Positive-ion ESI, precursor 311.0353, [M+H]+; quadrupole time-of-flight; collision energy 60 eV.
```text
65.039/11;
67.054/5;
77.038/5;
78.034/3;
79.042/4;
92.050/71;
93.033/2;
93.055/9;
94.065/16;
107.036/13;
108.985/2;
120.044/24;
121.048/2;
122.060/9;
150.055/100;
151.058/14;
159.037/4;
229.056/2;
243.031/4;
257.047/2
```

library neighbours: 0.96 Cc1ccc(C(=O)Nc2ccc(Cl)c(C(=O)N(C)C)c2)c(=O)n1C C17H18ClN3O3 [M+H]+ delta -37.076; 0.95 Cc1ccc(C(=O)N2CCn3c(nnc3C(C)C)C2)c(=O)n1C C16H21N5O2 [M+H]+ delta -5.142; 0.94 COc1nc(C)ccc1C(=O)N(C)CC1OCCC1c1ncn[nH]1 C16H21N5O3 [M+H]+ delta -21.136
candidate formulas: C9H8F6O5 (+1.4 ppm), C14H12Cl2N2O2 (+1.4 ppm), C7H13F2O9P (+4.8 ppm), C7H9Cl2FN8O (+6.4 ppm), C10H16ClN2O3PS (-8.9 ppm); 93 CHNOPSFCl formulas within 10 ppm
formula: C14H12Cl2N2O2
fragments: 150.055 C8H8NO2+; 122.060 C7H8NO+; 120.044 C7H6NO+; 94.065 C6H8N+; 92.050 C6H6N+
smiles: Cc1ccc(C(=O)Nc2ccc(Cl)c(Cl)c2)c(=O)n1C
